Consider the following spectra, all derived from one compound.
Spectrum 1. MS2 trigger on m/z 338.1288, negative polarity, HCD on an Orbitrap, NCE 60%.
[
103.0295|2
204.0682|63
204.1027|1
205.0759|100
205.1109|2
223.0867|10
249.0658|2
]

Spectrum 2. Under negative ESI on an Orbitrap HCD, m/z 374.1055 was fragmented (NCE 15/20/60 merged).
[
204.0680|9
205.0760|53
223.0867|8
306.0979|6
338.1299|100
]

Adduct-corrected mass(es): 339.1361 from 338.1288 as [M-H]-, 339.1361 from 374.1055 as [M+Cl]-.
Predicted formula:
C22H17N3O
Annotated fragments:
from the [M-H]- precursor, 205.0759 C14H9N2-; 204.0682 C14H8N2-
Q: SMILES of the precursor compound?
Cc1cccc(NC(=O)c2cc(-c3ccncc3)nc3ccccc23)c1
